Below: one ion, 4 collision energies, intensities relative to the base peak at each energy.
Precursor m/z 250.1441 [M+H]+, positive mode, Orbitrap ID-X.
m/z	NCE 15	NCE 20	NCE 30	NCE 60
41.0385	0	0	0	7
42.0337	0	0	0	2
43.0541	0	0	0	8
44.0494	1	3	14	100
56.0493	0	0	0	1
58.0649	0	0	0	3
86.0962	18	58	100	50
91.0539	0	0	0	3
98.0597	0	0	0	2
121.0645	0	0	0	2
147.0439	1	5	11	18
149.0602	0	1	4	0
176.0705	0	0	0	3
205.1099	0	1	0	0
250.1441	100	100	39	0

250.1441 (C14H20NO3+) is most intense at low collision energy but is overtaken by 44.0494 (C2H6N+) at high collision energy.
{"formula": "C14H19NO3", "class": "1-benzopyrans", "smiles": "CCCN1CCOC2c3cc(O)ccc3OCC21"}
